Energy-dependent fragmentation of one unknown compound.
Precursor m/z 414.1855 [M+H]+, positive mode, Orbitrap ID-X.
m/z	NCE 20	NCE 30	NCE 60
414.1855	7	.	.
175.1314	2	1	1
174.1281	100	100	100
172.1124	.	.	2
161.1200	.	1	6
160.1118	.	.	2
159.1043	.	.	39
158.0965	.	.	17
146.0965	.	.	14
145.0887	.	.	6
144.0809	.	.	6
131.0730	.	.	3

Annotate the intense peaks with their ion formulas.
174.1281 C12H16N+; 159.1043 C11H13N+; 158.0965 C11H12N+; 146.0965 C10H12N+
What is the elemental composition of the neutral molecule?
C22H27N3O3S
SMILES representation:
Cc1cc(C)c2c(c1)N(CC(=O)N1c3ccc(S(N)(=O)=O)cc3CC1C)CCC2
